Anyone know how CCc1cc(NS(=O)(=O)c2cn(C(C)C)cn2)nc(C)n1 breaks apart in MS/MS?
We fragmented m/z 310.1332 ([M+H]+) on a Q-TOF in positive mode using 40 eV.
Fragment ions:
96.0683	26 <C5H8N2+>;
121.0729	35;
130.9915	66 <C3H3N2O2S+>;
136.0874	94 <C7H10N3+>;
138.1030	100 <C7H12N3+>;
173.0385	64 <C6H9N2O2S+>;
200.0492	79 <C7H10N3O2S+>;
268.0870	26 <C10H14N5O2S+>
Ion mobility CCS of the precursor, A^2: 176.0
